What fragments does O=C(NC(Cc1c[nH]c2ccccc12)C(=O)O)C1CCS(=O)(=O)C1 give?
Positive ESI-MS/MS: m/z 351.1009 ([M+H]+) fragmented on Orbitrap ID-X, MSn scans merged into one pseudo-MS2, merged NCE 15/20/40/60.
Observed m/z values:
55.054 0.33; 117.057 0.15; 129.000 0.31; 130.065 0.28; 132.081 0.41; 158.084 0.37; 159.092 0.75; 305.096 1.00
